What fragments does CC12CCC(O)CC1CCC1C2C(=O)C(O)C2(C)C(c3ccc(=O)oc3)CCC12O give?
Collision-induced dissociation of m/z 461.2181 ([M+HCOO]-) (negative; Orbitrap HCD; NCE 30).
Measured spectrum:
S [30-100%]: 44.998, 415.212 [C24H31O6-] | M [5-30%]: 397.202 [C24H29O5-], 277.144 [C16H21O4-], 371.223 [C23H31O4-] | W [0-5%]: 353.212 [C23H29O3-]
